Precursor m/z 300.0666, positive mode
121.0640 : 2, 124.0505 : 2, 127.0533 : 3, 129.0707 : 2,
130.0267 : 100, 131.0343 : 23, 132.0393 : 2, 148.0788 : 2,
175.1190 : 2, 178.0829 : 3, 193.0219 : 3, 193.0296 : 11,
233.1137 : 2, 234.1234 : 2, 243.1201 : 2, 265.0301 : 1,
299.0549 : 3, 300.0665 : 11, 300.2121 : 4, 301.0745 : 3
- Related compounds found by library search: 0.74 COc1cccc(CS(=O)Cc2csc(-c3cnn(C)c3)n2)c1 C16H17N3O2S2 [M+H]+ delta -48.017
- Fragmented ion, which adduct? [M+Na]+
- Which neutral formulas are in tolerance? C14H15NO3S (+0.4 ppm), C7H15N7OS2 (-2.1 ppm), C9H15F4NO2S (+5.1 ppm); 30 CHNOPSFCl formulas within 10 ppm
- what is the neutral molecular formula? C14H15NO3S
- What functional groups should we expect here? phenol, aniline nitrogen, sulfonamide, benzene ring
- Title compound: N-(2-hydroxyphenyl)-2,4-dimethylbenzene-1-sulfonamide
- Can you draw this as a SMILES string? Cc1ccc(S(=O)(=O)Nc2ccccc2O)c(C)c1
- Which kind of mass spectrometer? Bruker timsTOF Pro 2
- Which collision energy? stepped 20/40/60 eV
- Collision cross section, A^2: 169.8
